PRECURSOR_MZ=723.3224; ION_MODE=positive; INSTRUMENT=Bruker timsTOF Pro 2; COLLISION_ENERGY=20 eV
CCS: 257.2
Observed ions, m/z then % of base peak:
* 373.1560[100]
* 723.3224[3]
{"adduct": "[2M+Na]+", "formula": "C18H26N2O3S"}
